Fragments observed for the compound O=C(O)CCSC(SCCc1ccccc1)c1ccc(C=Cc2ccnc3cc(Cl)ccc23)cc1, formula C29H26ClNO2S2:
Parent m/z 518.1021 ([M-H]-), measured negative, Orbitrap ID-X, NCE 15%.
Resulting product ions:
58.996 = 11
135.027 = 25
137.043 = 100
310.045 = 7
414.109 = 2
446.079 = 4
518.101 = 8
